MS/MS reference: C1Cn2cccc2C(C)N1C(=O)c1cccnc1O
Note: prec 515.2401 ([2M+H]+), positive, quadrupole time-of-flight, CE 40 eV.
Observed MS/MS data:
122.024:9[C6H4NO2+] 135.092:14[C8H11N2+] 162.115:9 163.123:16 165.066:100[C8H9N2O2+] 240.113:34[C14H14N3O+] 258.124:16[C14H16N3O2+]
CCS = 222.4
